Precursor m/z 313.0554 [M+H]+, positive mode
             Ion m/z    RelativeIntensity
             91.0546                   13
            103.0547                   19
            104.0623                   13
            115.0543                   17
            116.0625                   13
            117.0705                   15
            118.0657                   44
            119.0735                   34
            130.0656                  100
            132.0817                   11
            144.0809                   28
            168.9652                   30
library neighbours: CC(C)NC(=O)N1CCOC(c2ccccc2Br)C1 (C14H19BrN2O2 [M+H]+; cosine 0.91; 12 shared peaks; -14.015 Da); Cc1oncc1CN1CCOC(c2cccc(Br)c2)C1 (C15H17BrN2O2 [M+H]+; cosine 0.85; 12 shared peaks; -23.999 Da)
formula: C13H17BrN2O2
smiles: N1(C(=O)CCN)CCOC(c2ccccc2Br)C1
instrument: Bruker timsTOF Pro 2
collision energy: 60 eV
ccs: 166.5
